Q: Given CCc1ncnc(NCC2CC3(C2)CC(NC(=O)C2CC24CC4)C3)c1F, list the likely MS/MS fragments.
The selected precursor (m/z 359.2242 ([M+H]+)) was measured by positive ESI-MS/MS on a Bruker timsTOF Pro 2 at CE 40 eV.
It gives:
strong (>30%): 142.0783 [C6H9FN3+] 154.0782 [C7H9FN3+] 79.0545 [C6H7+]
medium (5-30%): 112.0764 [C6H10NO+] 91.0548 127.0546 248.1561 [C14H19FN3+] 107.0862 95.0497 [C6H7O+] 77.0388 [C6H5+] 180.0940 [C9H11FN3+] 105.0705
weak (<5%): 81.0703 [C6H9+] 166.0785 [C8H9FN3+] 359.2248 [C20H28FN4O+] 222.1404 [C12H17FN3+]
CCS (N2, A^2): 184.4
